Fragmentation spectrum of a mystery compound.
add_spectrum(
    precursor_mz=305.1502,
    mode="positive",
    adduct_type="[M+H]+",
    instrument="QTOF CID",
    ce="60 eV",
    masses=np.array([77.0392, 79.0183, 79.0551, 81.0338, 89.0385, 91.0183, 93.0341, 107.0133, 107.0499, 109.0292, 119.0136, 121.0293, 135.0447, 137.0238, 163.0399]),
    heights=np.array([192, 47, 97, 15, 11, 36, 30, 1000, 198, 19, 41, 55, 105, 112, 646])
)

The [M+H]+ assignment implies a neutral mass of 305.1502 - 1.0073 = 304.1429 Da.
29 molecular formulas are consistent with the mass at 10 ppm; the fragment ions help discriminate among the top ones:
C16H20N2O4 +2.0 ppm, 100%
C10H21N6O3P +5.4 ppm, 73%
C9H17FN8O3 +7.1 ppm, 74%
Given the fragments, C16H20N2O4 is the most plausible formula (+2.0 ppm; RDBE 8).
Assign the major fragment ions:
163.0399 C9H7O3+, loss of C7H14N2O
137.0238 C7H5O3+, loss of C9H16N2O
135.0447 C8H7O2+, loss of C8H14N2O2
107.0499 C7H7O+, loss of C9H14N2O3
107.0133 C6H3O2+, loss of C10H18N2O2
79.0551 C6H7+, loss of C10H14N2O4
77.0392 C6H5+, loss of C10H16N2O4; phenyl
Putative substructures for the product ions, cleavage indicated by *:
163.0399 *C(=O)c1cccc2c1OCCO2
135.0447 *c1cccc2c1OCCO2
With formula C16H20N2O4, the structure that explains the spectrum is CN1CCC(CNC(=O)c2cccc3c2OCCO3)CC1=O.
